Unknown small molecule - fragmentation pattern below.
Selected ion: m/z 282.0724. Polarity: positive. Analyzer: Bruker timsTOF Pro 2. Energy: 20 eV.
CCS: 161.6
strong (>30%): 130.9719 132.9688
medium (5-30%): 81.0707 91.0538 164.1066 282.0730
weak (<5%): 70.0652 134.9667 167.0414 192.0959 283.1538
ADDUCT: [M+H-NH3]+
FORMULA: C14H19ClN2OS
SMILES: C=CCN(Cc1ccc(Cl)s1)C(=O)CC1(N)CCC1
